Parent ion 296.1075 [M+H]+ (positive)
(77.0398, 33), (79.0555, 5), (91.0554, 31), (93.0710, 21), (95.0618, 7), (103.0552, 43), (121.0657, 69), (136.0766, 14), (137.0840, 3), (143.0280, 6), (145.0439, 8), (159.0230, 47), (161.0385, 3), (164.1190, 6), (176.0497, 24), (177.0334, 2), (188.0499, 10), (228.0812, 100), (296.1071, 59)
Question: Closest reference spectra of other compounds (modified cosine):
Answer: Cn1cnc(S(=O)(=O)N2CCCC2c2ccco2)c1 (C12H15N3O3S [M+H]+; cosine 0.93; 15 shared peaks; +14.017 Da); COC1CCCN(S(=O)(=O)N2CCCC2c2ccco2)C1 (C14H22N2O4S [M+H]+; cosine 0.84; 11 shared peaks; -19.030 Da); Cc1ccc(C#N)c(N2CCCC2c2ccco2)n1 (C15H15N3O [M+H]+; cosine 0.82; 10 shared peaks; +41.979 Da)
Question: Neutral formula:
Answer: C13H17N3O3S
Question: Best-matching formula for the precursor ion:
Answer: C13H18N3O3S+
Question: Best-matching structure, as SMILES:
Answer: c1ccc(C2CCCN2S(=O)(=O)c2cn(C)c(C)n2)o1
Question: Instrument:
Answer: Bruker timsTOF Pro 2
Question: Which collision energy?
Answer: stepped 20/40/60 eV
Question: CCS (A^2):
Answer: 162.1
